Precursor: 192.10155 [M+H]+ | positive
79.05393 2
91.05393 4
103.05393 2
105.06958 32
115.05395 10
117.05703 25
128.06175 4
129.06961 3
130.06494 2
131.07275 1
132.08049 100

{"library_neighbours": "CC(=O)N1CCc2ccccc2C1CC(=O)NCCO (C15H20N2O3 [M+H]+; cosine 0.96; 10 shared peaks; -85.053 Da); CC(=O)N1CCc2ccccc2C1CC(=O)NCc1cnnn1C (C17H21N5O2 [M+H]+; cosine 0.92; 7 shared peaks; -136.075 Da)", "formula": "C11H13NO2", "neutral_losses": "C2H4O2 (acetic acid) to 132.08049", "rdbe": "6", "smiles": "O=C(O)CC1NCCc2ccccc21", "instrument": "Orbitrap ID-X", "collision_energy": "NCE 60"}
